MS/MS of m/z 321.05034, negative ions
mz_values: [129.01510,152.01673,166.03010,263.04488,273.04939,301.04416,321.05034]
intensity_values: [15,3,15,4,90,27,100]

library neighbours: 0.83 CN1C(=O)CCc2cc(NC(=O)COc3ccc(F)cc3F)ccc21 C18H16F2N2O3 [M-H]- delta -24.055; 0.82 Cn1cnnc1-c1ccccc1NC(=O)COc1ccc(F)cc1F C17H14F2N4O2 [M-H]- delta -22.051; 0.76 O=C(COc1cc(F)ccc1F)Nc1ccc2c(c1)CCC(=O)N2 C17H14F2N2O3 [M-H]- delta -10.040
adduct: [M-H]-
candidate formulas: C11H11N6O4P (-1.0 ppm), C15H12F2N2O2S (-3.5 ppm), C12H14Cl2F2N4 (+3.9 ppm), C7H14ClF3N6OS (-4.4 ppm), C20H12ClFO (+4.8 ppm); 48 CHNOPSFCl formulas within 5 ppm
formula: C15H12F2N2O2S
precursor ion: C15H11F2N2O2S-
fragments: 301.04416 C15H10FN2O2S-; 273.04939 C14H10FN2OS-; 263.04488 C13H9F2N2S-
neutral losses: FH (hydrogen fluoride) to 301.04416
smiles: Cc1sc(NC(=O)COc2ccc(F)cc2F)c(C#N)c1C
instrument: Orbitrap ID-X
collision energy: NCE 20
